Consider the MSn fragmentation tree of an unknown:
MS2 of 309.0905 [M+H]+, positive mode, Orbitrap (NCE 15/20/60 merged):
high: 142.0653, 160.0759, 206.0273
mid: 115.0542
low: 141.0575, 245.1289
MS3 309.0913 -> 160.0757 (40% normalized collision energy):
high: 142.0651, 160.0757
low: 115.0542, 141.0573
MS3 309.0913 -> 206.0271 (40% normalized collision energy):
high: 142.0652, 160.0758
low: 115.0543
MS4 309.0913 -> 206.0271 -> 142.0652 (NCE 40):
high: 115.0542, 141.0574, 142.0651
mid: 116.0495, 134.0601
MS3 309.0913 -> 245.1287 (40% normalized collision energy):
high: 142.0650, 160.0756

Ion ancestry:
C14H17N2O4S+ -(C4H9NO2)-> C10H8NO2S+ -(O2S)-> C10H8N+
{"formula": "C14H16N2O4S", "smiles": "CC(C(=O)O)N(C)S(=O)(=O)Cc1cccc2cccnc12"}
